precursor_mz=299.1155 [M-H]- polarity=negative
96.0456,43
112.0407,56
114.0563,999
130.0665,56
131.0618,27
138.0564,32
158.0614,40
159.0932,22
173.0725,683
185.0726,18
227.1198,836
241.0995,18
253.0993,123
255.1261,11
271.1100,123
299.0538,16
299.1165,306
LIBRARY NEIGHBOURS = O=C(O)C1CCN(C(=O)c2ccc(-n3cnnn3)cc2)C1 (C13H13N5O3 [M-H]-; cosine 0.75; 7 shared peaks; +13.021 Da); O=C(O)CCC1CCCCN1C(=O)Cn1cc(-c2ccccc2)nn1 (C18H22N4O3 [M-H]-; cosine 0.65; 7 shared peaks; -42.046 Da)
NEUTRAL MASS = 300.1222
CANDIDATE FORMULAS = C14H24Cl2F2 (+1.5 ppm), C15H16N4O3 (+1.8 ppm), C11H21FO8 (+2.4 ppm), C13H18F2N4S (+2.5 ppm); 18 CHNOPSFCl formulas within 5 ppm
FORMULA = C15H16N4O3
FRAGMENTS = 114.0563 C5H8NO2-, 112.0407 C5H6NO2-, 96.0456 C5H6NO-
SMILES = Cc1cccc(-n2cc(C(=O)N3CCC(C(=O)O)C3)nn2)c1
INSTRUMENT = Orbitrap ID-X
COLLISION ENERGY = NCE 20%
